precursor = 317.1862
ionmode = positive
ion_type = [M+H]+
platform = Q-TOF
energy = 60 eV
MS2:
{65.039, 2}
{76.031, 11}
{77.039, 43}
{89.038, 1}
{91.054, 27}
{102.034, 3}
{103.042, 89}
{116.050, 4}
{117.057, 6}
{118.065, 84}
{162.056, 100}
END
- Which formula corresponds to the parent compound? C18H24N2O3
- Proposed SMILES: Cn1c(=O)oc2cc(CNC3CCOC4(CCCC4)C3)ccc21
